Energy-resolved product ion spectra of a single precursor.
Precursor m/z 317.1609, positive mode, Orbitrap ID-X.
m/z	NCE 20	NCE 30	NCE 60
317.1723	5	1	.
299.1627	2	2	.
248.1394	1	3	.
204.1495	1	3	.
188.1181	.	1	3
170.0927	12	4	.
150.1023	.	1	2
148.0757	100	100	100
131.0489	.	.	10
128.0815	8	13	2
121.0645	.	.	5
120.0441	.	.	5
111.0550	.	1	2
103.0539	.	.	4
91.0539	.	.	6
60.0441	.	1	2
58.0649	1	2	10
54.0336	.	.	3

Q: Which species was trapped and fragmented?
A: [M+H]+
Q: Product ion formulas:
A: 170.0927 C7H12N3O2+; 148.0757 C9H10NO+; 128.0815 C5H10N3O+
Q: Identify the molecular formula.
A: C16H20N4O3
Q: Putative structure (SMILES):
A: c1(C2NCCOc3ccccc32)nc(C(C)(C)NC(C)=O)no1
